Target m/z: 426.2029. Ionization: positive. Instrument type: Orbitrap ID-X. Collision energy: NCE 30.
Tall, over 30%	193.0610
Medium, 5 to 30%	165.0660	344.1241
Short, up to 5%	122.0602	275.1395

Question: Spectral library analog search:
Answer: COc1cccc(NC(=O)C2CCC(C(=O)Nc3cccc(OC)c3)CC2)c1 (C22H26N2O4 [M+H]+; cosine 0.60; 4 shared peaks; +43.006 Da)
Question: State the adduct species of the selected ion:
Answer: [M+H]+
Question: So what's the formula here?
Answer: C23H27N3O5
Question: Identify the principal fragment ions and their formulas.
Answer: 344.1241 C17H18N3O5+, 193.0610 C9H9N2O3+, 165.0660 C8H9N2O2+
Question: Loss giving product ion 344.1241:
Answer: C6H10
Question: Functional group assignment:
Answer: amide, benzene ring, pyrimidine
Question: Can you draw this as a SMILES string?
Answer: O=C(Cn1c2c(c(=O)n(C3CCCCC3)c1=O)CCC2)Nc1ccc2c(c1)OCCO2
